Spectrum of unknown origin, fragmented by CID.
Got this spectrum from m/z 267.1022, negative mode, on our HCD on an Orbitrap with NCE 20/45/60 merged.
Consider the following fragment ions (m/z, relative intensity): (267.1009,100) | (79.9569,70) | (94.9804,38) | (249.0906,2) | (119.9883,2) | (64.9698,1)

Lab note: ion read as [M-H]-, so M = 267.1022 + 1.0073 = 268.1095 Da.
Even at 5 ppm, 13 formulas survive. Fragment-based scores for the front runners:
C9H20N2O5S +0.7 ppm, 100%
C11H17N4O2P +2.1 ppm, 37%
C12H16F4O2 +3.1 ppm, 2%
Only C9H20N2O5S explains m/z 79.9569, assigning it to O3S-; C11H17N4O2P does not.
The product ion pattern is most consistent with C9H20N2O5S (mass error +0.7 ppm, RDBE 1).
Top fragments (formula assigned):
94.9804 CH3O3S-, loss of C8H16N2O2
79.9569 O3S-, loss of C9H19N2O2; SO3 radical anion
Parts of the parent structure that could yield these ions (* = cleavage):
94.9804 *CS(=O)(=O)O
79.9569 *S(=O)(=O)O
Answer: HEPPSO; C9H20N2O5S; O=S(=O)(O)CC(O)CN1CCN(CCO)CC1
Compound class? Organoheterocyclic compounds > Diazinanes > Piperazines
